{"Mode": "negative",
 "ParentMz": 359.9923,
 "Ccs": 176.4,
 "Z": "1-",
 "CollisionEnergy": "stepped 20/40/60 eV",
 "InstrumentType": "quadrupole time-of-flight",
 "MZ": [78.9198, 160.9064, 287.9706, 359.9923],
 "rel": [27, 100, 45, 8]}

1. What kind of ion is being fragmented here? [M-H]-
2. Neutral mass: 360.9983
3. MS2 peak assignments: 287.9706 C10H11BrNO2S-, 160.9064 C4H2BrS-, 78.9198 Br-
4. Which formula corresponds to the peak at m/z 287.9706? C10H11BrNO2S-
5. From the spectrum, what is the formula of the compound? C13H16BrNO4S
6. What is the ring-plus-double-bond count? 6
7. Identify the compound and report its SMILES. O=C(O)CCN(CC1CCCO1)C(=O)c1cc(Br)cs1
